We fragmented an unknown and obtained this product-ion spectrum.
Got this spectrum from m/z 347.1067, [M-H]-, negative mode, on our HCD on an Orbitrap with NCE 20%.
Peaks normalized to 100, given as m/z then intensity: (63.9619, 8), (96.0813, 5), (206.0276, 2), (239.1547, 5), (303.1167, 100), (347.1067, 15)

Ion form [M-H]-; neutral M computed as 347.1067 + 1.0073 = 348.1140.
Of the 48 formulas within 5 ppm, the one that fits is C17H20N2O4S (-1.2 ppm, RDBE 9).
Interpretation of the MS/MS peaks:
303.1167 C16H19N2O2S-, loss of carbon dioxide (CO2)
96.0813 C6H10N-, loss of C11H9NO4S
63.9619 O2S-, loss of C17H19N2O2
Final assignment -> 2-ethyl-1-[(7-methylquinolin-8-yl)sulfonyl]pyrrolidine-3-carboxylic acid, C17H20N2O4S, CCC1C(C(=O)O)CCN1S(=O)(=O)c1c(C)ccc2cccnc12
